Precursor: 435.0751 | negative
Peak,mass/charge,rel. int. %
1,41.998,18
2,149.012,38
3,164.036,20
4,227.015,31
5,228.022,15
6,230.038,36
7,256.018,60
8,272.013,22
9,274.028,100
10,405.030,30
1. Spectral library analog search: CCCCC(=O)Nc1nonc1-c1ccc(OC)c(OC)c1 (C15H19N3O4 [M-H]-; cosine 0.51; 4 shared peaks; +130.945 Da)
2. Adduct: [M-H]-
3. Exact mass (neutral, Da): 436.0826
4. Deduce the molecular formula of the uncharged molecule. C23H17ClN2O5
5. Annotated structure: COc1ccc(OC)c(NC(=O)c2ccc3c(c2)C(=O)N(c2ccc(Cl)cc2)C3=O)c1
6. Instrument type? Orbitrap ID-X
7. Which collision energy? NCE 60
